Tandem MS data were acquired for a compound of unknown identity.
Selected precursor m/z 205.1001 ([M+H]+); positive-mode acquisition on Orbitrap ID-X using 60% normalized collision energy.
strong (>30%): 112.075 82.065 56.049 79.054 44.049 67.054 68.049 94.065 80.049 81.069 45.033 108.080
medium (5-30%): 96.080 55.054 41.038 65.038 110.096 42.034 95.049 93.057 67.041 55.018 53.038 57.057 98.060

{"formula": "C8H16N2O2S", "smiles": "N=S1(=O)CCC2(CC1)CNCCO2"}
